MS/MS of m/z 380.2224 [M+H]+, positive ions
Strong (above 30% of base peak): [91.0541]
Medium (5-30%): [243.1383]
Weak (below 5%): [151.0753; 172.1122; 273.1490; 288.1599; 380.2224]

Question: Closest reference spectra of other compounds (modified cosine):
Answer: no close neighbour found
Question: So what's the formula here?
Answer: C24H29NO3
Question: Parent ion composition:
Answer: C24H30NO3+
Question: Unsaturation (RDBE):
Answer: 11
Question: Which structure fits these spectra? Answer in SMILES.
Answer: O(C)c1cc2c(cc1OC)C(=O)C(CC1CCN(Cc3ccccc3)CC1)C2
Question: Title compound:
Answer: donepezil
Question: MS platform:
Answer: Orbitrap ID-X
Question: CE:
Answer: NCE 45%
